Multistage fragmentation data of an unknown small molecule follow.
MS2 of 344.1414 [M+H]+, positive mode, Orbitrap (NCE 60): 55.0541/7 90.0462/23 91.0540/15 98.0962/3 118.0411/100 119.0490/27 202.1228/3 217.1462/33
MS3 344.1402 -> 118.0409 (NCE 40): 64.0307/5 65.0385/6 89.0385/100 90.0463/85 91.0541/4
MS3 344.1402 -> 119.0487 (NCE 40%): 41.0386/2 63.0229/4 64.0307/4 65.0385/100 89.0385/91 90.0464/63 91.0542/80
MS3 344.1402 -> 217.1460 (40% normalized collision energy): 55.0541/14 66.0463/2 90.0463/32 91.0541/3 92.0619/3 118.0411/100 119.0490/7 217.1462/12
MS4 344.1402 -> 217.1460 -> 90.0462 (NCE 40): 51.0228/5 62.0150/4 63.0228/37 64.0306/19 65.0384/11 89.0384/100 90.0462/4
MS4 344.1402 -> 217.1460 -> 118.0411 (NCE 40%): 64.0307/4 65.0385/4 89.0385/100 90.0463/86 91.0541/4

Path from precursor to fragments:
C20H23ClNO2+ -(C12H16ClNO)-> C8H7O+
C20H23ClNO2+ -(C6H4ClO)-> C14H19NO+ -(C7H13NO)-> C7H6+
C20H23ClNO2+ -(C6H4ClO)-> C14H19NO+ -(C6H13N)-> C8H6O+
formula	C20H22ClNO2
smiles	CC1CCCCN1C(=O)c1cccc(COc2ccccc2Cl)c1
name	2-chlorophenyl 3-[(2-methyl-1-piperidinyl)carbonyl]benzyl ether
